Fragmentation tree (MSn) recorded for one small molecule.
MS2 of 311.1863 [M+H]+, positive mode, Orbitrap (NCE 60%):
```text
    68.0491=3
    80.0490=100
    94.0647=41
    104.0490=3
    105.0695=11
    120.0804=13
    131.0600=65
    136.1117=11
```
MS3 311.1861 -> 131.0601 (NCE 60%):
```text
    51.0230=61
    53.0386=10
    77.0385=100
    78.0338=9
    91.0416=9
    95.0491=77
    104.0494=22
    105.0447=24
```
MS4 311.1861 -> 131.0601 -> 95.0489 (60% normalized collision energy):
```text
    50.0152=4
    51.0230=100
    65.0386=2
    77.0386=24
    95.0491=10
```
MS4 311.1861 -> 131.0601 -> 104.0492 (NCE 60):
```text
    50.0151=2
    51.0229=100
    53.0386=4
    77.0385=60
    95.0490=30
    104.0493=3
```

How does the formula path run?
C18H23N4O+ -(C10H16N2O)-> C8H7N2+ -(CHN)-> C7H6N+
1. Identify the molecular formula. C18H22N4O
2. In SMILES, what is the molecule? CC(C)CC(C(=O)NCc1nc2ccccc2[nH]1)n1cccc1
